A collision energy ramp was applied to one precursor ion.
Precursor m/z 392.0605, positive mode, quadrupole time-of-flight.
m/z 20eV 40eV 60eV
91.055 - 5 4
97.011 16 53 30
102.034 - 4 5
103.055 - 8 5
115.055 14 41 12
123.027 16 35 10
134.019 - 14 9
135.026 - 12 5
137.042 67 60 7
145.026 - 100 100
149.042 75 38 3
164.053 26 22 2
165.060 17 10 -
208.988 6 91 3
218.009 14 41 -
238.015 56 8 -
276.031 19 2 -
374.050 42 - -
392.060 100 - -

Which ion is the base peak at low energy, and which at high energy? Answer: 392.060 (C16H17F3NO3S2+) and 145.026 (C7H4F3+), respectively.
PRECURSOR_TYPE:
[M+H]+
Q: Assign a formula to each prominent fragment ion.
374.050 C16H15F3NO2S2+, 238.015 C8H7F3NO2S+, 218.009 C11H8NS2+, 208.988 C7H4F3O2S+, 165.060 C9H11NS+, 164.053 C9H10NS+, 149.042 C9H9S+, 145.026 C7H4F3+
Identify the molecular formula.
C16H16F3NO3S2
Structure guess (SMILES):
O=S(=O)(c1ccccc1C(F)(F)F)N1CC(CO)C(c2ccsc2)C1
